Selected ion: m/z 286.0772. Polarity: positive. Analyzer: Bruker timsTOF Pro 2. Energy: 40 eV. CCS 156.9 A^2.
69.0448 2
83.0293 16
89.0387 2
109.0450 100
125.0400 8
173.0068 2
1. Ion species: [M+H]+
2. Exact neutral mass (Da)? 285.0696
3. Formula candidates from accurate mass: C11H16N3O2PS (-0.6 ppm), C10H12FN5O2S (+1.2 ppm), C7H14Cl2FN7 (+9.6 ppm); 36 CHNOPSFCl formulas within 10 ppm
4. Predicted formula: C10H12FN5O2S
5. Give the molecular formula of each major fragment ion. 109.0450 C7H6F+
6. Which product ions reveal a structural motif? 109.0450 = fluorobenzyl
7. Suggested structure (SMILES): Cc1cccc(F)c1S(=O)(=O)NCc1nnn(C)n1
